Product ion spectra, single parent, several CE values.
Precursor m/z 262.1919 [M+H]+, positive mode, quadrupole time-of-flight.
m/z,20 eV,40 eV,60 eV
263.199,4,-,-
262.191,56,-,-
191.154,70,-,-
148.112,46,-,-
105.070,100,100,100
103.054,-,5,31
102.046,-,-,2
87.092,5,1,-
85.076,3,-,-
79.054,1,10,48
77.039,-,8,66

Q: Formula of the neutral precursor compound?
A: C15H23N3O
Q: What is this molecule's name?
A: (2S)-2-amino-1-{4-[(2-methylphenyl)methyl]piperazin-1-yl}propan-1-one
Q: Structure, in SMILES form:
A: Cc1ccccc1CN1CCN(C(=O)C(C)N)CC1
